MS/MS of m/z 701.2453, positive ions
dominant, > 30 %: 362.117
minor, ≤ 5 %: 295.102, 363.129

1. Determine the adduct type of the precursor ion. [2M+Na]+
2. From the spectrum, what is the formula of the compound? C17H19F2NO4
3. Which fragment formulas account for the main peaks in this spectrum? 362.117 C17H19F2NNaO4+
4. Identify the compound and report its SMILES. O=C(C1=CC(O)C(O)C(O)C1)N1CC(Cc2ccc(F)c(F)c2)C1
5. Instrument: Bruker timsTOF Pro 2
6. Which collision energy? 20/40/60 eV combined
7. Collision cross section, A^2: 248.2
